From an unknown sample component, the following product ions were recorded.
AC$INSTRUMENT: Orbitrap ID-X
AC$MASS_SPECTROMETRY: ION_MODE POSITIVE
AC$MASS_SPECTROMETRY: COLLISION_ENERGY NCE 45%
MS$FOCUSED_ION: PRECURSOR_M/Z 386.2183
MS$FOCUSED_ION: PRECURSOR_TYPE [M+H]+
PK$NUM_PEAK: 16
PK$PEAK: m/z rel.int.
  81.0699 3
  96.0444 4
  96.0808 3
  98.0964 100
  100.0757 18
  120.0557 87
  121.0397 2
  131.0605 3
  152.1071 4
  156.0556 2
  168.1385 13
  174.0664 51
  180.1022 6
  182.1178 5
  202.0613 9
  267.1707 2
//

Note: [M+H]+ assumed; M = 386.2183 - 1.0073 = 385.2110 Da.
5 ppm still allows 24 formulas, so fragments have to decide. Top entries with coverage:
C20H27N5O3 -1.0 ppm, 100%
C11H29FN9O3P -1.2 ppm, 68%
C15H28ClN9O +1.3 ppm, 81%
C14H28N9O2P +1.7 ppm, 96%
C17H28FN5O4 -3.9 ppm, 80%
Best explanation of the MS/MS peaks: C20H27N5O3 (-1.0 ppm, RDBE 10).
Explained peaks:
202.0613 C10H8N3O2+, loss of C10H20N2O
182.1178 C10H16NO2+, loss of C10H12N4O
180.1022 C10H14NO2+, loss of C10H14N4O
174.0664 C9H8N3O+, loss of C11H20N2O2
168.1385 C10H18NO+, loss of C10H10N4O2
152.1071 C9H14NO+, loss of C11H14N4O2
120.0557 C6H6N3+, loss of C14H22N2O3
100.0757 C5H10NO+, loss of C15H18N4O2; methylene-morpholinium
98.0964 C6H12N+, loss of C14H16N4O3
The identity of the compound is O=C(CCc1nc(-c2ccccn2)no1)N1CCC(CN2CCOCC2)CC1, formula C20H27N5O3.
